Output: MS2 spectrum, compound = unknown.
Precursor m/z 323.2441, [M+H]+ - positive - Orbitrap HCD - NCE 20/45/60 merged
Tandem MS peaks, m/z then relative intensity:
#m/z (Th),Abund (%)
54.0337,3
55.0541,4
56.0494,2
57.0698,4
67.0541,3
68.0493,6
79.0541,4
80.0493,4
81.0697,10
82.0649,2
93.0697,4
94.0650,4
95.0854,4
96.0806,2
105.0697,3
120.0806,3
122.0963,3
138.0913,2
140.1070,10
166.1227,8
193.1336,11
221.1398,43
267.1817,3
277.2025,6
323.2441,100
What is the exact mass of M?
322.2369
Report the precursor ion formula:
C17H31N4O2+
Interpreted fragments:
277.2025 C15H25N4O+, 221.1398 C11H17N4O+, 140.1070 C8H14NO+, 81.0697 C6H9+, 68.0493 C4H6N+
m/z 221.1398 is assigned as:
C11H17N4O+
Neutral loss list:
C2H6O (ethanol) to 277.2025
Any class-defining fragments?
57.0698 = butyl cation
What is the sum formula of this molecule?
C17H30N4O2
Compute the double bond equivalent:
5
Substructures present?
aniline nitrogen, pyrrolidine
Give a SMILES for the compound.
CCOCc1nnc(N2CCC(C3CCOC3)C2)n1CC(C)C
